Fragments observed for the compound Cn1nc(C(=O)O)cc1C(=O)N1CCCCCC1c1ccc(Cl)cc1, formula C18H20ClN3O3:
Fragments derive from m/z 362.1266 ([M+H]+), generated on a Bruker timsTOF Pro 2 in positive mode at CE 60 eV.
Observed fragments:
- DOMINANT (over 30%): 109.040 125.016
- INTERMEDIATE (5 to 30%): 115.055 116.063 137.035 151.032 165.048 169.077
Ion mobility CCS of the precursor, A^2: 185.1
